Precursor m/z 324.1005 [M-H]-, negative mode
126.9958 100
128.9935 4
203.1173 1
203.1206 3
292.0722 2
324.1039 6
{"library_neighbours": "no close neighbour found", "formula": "C16H20ClNO4", "fragments": "126.9958 C6H4ClO-", "smiles": "COC(=O)C1(NC(=O)COc2ccc(Cl)cc2)CCCCC1", "instrument": "Bruker timsTOF Pro 2", "collision_energy": "20/40/60 eV combined", "ccs": "174.5"}
